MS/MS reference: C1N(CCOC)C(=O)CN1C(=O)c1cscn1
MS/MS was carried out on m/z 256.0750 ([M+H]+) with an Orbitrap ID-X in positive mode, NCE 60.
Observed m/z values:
56.0493 17 C3H6N+
58.0649 9 C3H8N+
59.0489 12 C3H7O+
88.0754 8 C4H10NO+
111.9849 17 C4H2NOS+
129.9955 100
141.0115 6 C5H5N2OS+
